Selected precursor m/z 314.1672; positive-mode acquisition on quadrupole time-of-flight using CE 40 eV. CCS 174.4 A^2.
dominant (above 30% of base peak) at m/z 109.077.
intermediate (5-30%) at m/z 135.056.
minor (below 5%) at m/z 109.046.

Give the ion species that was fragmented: [M+H]+
Anyone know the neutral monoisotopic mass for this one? 313.1590
Precursor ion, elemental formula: C18H21FN3O+
Interpret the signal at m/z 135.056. C7H7N2O+
Neutral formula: C18H20FN3O
From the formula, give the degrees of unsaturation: 10
Deduced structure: Cc1cnccc1NC(=O)NC1(c2ccc(F)cc2)CCCC1
